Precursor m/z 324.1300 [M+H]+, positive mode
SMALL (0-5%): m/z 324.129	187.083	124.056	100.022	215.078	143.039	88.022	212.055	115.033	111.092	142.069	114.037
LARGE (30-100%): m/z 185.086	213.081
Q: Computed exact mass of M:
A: 323.1216
Q: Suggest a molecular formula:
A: C14H18FN5OS
Q: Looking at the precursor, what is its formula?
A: C14H19FN5OS+
Q: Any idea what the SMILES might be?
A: CCCn1nnnc1CSC(C)C(=O)Nc1cccc(F)c1
Q: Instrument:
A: Bruker timsTOF Pro 2
Q: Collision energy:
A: 20 eV
Q: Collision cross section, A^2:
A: 176.5
